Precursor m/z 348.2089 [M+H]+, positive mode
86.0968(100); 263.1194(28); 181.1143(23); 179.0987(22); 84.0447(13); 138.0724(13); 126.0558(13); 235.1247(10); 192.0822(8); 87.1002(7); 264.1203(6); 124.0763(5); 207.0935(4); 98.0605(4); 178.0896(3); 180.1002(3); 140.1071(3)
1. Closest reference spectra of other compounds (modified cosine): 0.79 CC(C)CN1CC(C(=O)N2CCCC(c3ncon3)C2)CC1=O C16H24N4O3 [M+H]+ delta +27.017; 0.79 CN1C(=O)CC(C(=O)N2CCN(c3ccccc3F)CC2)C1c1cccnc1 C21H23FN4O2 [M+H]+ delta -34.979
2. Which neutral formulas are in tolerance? C19H26FN3O2 (+2.1 ppm), C19H29N3OS (-4.3 ppm), C22H25N3O (+5.4 ppm), C15H22FN9 (+9.8 ppm); 29 CHNOPSFCl formulas within 10 ppm
3. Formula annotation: C19H26FN3O2
4. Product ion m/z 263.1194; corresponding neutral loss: C5H11N
5. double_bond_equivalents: 8
6. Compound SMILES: CC(C)CN1CC(C(=O)N2CCN(c3ccccc3F)CC2)CC1=O
7. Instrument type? Bruker timsTOF Pro 2
8. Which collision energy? 40 eV
9. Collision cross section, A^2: 187.4
